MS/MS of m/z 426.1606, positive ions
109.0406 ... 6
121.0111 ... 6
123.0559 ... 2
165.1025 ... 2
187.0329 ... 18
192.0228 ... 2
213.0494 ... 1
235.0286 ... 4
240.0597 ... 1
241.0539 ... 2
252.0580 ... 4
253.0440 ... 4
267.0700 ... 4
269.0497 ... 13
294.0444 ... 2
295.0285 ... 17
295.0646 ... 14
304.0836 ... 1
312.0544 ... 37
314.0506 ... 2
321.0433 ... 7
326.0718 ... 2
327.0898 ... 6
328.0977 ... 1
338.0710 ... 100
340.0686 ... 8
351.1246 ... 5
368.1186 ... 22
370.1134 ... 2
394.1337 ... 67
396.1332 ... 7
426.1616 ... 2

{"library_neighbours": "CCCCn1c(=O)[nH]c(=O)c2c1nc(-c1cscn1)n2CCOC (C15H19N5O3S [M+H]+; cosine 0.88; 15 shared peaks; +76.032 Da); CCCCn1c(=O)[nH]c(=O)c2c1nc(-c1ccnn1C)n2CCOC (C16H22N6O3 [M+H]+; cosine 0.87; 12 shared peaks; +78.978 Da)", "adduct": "[M+H]+", "formula": "C21H23N5O3S", "fragments": "394.1337 C20H20N5O2S+, 368.1186 C18H18N5O2S+, 338.0710 C16H12N5O2S+, 312.0544 C14H10N5O2S+, 295.0285 C14H7N4O2S+", "smiles": "CCCCn1c(=O)[nH]c(=O)c2c1nc(-c1csc(-c3ccccc3)n1)n2CCOC", "instrument": "Bruker timsTOF Pro 2", "collision_energy": "40 eV", "ccs": "203.4"}
